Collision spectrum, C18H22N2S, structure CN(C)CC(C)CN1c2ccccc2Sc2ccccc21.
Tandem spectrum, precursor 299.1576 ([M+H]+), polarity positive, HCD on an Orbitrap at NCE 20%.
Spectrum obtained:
strong (>30%): 299.1577 [C18H23N2S+] 100.1119 [C6H14N+] 58.0651 [C3H8N+]
medium (5-30%): 212.0530 [C13H10NS+]
weak (<5%): 254.0996 [C16H16NS+]
